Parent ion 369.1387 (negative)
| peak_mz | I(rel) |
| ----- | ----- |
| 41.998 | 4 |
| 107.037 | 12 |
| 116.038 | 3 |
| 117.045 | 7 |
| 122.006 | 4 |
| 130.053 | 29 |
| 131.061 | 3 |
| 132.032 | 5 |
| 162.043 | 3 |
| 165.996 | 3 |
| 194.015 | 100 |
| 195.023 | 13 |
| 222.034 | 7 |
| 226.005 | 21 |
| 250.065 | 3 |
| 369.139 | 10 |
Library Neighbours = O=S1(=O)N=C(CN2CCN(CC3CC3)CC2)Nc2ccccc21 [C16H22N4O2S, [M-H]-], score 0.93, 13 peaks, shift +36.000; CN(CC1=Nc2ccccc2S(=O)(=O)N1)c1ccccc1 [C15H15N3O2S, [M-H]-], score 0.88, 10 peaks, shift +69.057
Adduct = [M-H]-
Formula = C19H22N4O2S
Fragments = 195.023 C8H7N2O2S-; 194.015 C8H6N2O2S-; 130.053 C8H6N2-
Smiles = C1CN(c2ccccc2C)CCN1CC1=NS(=O)(=O)c2ccccc2N1
Instrument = Orbitrap ID-X
Collision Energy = NCE 60
